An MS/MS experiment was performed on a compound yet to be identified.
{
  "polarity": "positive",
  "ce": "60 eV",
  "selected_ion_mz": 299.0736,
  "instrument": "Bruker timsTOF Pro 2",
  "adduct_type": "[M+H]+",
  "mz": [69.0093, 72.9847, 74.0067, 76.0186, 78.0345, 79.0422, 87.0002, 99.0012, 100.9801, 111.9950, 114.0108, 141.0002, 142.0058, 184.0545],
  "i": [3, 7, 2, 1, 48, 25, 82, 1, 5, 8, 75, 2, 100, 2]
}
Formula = C12H15ClN4OS
Smiles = CC(C)Cc1nnc(NC(=O)c2cc(Cl)cn2C)s1
